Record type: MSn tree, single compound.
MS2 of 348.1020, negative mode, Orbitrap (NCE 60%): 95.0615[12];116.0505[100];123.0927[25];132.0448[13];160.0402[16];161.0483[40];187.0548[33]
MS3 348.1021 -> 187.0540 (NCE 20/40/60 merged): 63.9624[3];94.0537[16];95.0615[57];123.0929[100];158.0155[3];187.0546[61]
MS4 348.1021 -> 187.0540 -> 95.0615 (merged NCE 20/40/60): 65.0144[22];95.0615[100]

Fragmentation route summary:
C16H18N3O4S- -(C9H7NO2)-> C7H11N2O2S- -(C2H4O2S)-> C5H7N2-
PRECURSOR_TYPE: [M-H]-. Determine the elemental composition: C16H19N3O4S. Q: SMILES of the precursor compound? CCn1nc(C)c(S(=O)(=O)N2CCc3cc(C(=O)O)ccc32)c1C.
